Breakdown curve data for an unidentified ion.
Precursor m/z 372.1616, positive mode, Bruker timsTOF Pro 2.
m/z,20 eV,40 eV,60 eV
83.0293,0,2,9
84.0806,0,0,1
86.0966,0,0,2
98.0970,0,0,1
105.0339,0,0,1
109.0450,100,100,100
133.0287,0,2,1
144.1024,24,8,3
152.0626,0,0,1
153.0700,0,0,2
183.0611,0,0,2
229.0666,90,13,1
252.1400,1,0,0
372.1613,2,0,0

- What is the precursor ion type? [M+H]+
- Base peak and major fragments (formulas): 229.0666 C14H10FO2+, 144.1024 C7H14NO2+, 109.0450 C7H6F+
- Give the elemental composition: C21H22FNO4
- Proper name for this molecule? 2-oxo-2-(piperidin-1-yl)ethyl 2-[(4-fluorophenyl)methoxy]benzoate
- Structure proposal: O=C(OCC(=O)N1CCCCC1)c1ccccc1OCc1ccc(F)cc1
